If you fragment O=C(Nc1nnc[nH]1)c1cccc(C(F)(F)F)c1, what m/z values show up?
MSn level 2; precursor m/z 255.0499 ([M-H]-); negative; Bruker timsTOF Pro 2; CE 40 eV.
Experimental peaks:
109.0159 999 C3HN4O-
145.0269 97 C7H4F3-
184.0372 30
213.0275 88
CCS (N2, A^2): 147.3
